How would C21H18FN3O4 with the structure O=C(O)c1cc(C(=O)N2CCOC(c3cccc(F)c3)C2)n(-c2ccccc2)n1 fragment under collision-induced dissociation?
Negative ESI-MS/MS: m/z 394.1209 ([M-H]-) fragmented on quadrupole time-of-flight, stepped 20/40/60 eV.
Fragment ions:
m/z:350.131; height:1000; assignment:C20H17FN3O2-
m/z:212.084; height:129
m/z:143.061; height:121; assignment:C9H7N2-
m/z:137.040; height:81
m/z:119.024; height:78
m/z:236.088; height:71
m/z:263.100; height:59
m/z:116.051; height:45; assignment:C8H6N-
CCS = 201.4
